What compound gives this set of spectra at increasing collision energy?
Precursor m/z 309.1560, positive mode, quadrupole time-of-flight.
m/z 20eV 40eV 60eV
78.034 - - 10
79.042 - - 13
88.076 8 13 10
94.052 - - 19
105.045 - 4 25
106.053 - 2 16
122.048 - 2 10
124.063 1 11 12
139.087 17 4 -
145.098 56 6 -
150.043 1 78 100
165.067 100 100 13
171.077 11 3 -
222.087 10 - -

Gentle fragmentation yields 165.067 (C8H9N2O2+) as the main ion, while stronger fragmentation makes 150.043 (C7H6N2O2+) the main ion.
{"adduct": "[M+H]+", "fragments": "222.087 C10H12N3O3+, 171.077 C7H11N2O3+, 165.067 C8H9N2O2+, 150.043 C7H6N2O2+, 145.098 C6H13N2O2+, 139.087 C7H11N2O+, 124.063 C6H8N2O+, 122.048 C6H6N2O+", "formula": "C14H20N4O4", "smiles": "COc1ncc(C)cc1NC(=O)NCC(=O)N1CCOCC1"}
